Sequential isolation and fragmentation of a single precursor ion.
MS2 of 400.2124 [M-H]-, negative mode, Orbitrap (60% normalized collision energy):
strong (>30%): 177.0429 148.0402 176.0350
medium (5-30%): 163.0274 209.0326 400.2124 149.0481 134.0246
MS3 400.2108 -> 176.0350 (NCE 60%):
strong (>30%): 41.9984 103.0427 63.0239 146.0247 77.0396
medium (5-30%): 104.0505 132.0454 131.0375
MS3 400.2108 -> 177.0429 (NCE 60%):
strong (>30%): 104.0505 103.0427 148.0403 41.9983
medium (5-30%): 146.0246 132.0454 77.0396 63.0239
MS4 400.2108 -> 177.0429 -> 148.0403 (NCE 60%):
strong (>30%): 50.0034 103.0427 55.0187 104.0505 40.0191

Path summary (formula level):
C23H30NO5- -(C14H24O2)-> C9H6NO3-
C23H30NO5- -(C14H23O2)-> C9H7NO3- -(CHO)-> C8H6NO2-
Q: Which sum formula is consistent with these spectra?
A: C23H31NO5
Q: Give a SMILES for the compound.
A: CC1CCC2C(C)(C)C(O)C(O)CC2(C)C12Cc1c(O)cc3c(c1O2)CNC3=O
Q: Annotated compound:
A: Chartarlactam J
Q: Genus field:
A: Stachybotrys
